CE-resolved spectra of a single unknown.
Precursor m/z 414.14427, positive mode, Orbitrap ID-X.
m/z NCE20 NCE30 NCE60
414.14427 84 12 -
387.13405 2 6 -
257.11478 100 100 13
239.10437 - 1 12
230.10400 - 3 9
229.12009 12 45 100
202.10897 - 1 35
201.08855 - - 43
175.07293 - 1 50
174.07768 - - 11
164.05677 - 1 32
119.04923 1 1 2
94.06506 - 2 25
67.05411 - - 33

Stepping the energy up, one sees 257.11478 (C12H13N6O+) lose its lead to 229.12009 (C11H13N6+).
{"adduct": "[M+H]+", "fragments": "257.11478 C12H13N6O+, 239.10437 C12H11N6+, 229.12009 C11H13N6+, 202.10897 C10H12N5+, 201.08855 C9H9N6+, 175.07293 C7H7N6+, 174.07768 C8H8N5+, 94.06506 C6H8N+", "formula": "C19H20ClN7O2", "smiles": "COc1ccc(Cl)cc1NC(=O)C1CCCN(c2cc(-n3cncn3)ncn2)C1"}
